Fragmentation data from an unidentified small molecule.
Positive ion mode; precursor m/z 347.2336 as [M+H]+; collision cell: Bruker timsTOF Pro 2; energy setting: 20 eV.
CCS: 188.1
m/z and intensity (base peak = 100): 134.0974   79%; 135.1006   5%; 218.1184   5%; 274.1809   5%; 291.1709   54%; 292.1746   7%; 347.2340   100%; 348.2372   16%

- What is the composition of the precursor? C20H31N2O3+
- Key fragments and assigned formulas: 291.1709 C16H23N2O3+, 274.1809 C17H24NO2+, 134.0974 C9H12N+
- Write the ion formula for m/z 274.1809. C17H24NO2+
- Which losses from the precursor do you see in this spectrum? C4H8 (butene) to 291.1709
- What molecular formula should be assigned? C20H30N2O3
- Predicted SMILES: CN(C)C(C(=O)N1CCC(C(=O)OC(C)(C)C)CC1)c1ccccc1
